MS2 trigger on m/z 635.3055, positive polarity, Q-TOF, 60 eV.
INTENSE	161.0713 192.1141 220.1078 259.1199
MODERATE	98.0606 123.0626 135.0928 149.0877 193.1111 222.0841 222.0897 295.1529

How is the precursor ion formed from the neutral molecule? [2M+H]+
Mass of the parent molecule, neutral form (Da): 317.1488
Determine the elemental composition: C15H19N5O3
Looking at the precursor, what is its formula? C30H39N10O6+
Can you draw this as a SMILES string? Cc1c(C2C(C(=O)NCc3ccno3)CC(=O)N2C)cnn1C
Which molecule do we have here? (2S,3S)-2-(1,5-dimethyl-1H-pyrazol-4-yl)-1-methyl-N-[(1,2-oxazol-5-yl)methyl]-5-oxopyrrolidine-3-carboxamide
